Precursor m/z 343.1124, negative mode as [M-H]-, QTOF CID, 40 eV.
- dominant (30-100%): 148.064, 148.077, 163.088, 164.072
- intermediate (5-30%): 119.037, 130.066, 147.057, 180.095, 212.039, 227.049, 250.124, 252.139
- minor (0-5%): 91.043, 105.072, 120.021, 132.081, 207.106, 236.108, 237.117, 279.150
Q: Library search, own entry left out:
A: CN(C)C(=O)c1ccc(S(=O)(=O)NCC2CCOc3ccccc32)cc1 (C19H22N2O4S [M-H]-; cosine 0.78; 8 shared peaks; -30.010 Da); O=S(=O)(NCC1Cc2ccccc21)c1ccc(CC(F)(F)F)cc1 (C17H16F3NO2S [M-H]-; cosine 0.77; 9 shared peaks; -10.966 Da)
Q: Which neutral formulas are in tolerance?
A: C18H20N2O3S (+0.6 ppm), C9H21ClN6O6 (-4.2 ppm), C10H18F6N2O4 (+7.6 ppm); 79 CHNOPSFCl formulas within 10 ppm
Q: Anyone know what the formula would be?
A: C18H20N2O3S
Q: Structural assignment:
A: CN(C)C(=O)c1ccc(S(=O)(=O)NCC2Cc3ccccc32)cc1
